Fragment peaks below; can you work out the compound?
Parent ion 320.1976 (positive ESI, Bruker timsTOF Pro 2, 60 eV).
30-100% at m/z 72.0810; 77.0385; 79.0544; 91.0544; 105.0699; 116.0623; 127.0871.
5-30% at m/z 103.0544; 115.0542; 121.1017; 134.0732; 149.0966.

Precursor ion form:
[M+H]+
Empirical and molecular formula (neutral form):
C17H25N3O3
Structure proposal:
Cc1cc(CCNC(=O)N2CC(=O)N(C)C(C)C2)cc(C)c1O
